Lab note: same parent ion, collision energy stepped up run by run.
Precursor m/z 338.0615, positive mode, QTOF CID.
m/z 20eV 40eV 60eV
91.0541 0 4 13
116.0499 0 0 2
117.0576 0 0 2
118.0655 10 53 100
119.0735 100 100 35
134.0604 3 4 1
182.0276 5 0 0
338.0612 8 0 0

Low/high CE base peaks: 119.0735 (C8H9N+) / 118.0655 (C8H8N+).
1. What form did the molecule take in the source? [M+H]+
2. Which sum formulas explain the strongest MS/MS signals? 119.0735 C8H9N+; 118.0655 C8H8N+; 91.0541 C7H7+
3. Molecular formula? C16H16ClNO3S
4. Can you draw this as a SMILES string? CCOc1ccc(Cl)cc1S(=O)(=O)N1CCc2ccccc21
5. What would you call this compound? 1-(5-chloro-2-ethoxybenzenesulfonyl)-2,3-dihydro-1H-indole
